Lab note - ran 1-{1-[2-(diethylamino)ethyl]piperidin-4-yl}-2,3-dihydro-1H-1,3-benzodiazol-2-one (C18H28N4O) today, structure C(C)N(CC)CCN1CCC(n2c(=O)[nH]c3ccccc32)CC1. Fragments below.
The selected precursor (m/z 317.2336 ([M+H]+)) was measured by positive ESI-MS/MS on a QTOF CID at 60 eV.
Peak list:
strong (>30%): 100.1126 173.0717
medium (5-30%): 72.0815 130.0657 131.0710 135.0559 145.0781 147.0560 158.0480 171.0561 187.0873 201.1031
Ion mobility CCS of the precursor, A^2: 173.6
